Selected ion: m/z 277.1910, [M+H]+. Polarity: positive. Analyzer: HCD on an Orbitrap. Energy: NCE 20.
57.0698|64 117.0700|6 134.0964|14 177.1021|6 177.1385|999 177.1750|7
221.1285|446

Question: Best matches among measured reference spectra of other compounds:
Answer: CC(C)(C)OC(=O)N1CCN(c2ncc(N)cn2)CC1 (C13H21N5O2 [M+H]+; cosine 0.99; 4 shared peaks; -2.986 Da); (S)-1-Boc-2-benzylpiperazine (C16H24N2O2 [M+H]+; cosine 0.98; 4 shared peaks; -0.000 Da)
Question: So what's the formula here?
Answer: C16H24N2O2
Question: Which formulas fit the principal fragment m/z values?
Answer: 221.1285 C12H17N2O2+; 177.1385 C11H17N2+; 57.0698 C4H9+
Question: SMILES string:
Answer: CC(C)(C)OC(=O)N1CCNC(Cc2ccccc2)C1
Question: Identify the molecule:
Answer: 1-BOC-3-BENZYLPIPERAZINE
